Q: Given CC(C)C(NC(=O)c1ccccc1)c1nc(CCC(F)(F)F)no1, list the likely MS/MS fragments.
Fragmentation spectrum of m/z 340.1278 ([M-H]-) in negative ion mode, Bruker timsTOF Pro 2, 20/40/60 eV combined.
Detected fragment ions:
strong: 120.0457 [C7H6NO-], 217.0983, 340.1279 [C16H17F3N3O2-]
medium: 174.0917 [C11H12NO-]
weak: 77.0396 [C6H5-], 190.0861
Ion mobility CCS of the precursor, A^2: 183.1
